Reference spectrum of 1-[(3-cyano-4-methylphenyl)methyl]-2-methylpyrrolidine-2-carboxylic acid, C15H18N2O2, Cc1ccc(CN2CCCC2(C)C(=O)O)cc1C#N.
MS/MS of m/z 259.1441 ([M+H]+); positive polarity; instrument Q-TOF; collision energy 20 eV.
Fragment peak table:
strong (>30%): 130.065 [C9H8N+] 259.145 [C15H19N2O2+]
medium (5-30%): 84.080 [C5H10N+] 128.071 [C6H10NO2+] 213.139 [C14H17N2+]
weak (<5%): 82.065 [C5H8N+]
